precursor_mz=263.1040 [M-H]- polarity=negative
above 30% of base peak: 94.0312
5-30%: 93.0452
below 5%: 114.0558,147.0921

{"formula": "C13H16N2O4", "fragments": "147.0921 C9H11N2-; 114.0558 C5H8NO2-; 94.0312 C5H4NO-", "smiles": "CC(Oc1cccnc1)C(=O)N1CCC(C(=O)O)C1", "name": "1-[2-(pyridin-3-yloxy)propanoyl]pyrrolidine-3-carboxylic acid", "instrument": "Bruker timsTOF Pro 2", "collision_energy": "40 eV", "ccs": "161.5"}
